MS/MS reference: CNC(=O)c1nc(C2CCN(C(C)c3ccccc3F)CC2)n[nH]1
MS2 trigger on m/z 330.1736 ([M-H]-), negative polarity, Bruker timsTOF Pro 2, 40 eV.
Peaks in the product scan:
94.0419 : 0.06
151.0628 : 1.00 C6H7N4O-
165.0794 : 0.05 C7H9N4O-
177.1146 : 0.09 C9H13N4-
206.1045 : 0.60 C9H12N5O-
234.1360 : 0.20 C11H16N5O-
273.1518 : 0.08 C15H18FN4-
330.1749 : 0.26 C17H21FN5O-
